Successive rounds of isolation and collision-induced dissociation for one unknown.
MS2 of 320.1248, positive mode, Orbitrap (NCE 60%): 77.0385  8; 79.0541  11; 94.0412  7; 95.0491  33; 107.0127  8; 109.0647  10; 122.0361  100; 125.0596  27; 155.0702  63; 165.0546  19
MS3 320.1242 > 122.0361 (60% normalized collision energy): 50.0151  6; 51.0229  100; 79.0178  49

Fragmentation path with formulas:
C15H18N3O5+ -(C8H12N3O3)-> C7H6O2+
adduct: [M+H]+
formula: C15H17N3O5
smiles: COc1cc(OC)cc(C(=O)N2CCC3(C2)NC(=O)NC3=O)c1
